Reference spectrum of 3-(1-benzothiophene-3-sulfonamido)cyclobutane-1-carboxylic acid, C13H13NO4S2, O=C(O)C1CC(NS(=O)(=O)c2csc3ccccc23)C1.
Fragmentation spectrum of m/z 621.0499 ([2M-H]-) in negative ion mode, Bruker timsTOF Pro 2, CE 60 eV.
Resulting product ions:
ions <- data.frame(mz_values = c(133.0120, 135.0279, 196.9742, 211.9850),
  intensity_values = c(100, 2, 32, 29),
  ann = c("C8H5S-", "C8H7S-", "C8H5O2S2-", "C8H6NO2S2-"))
CCS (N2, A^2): 228.5
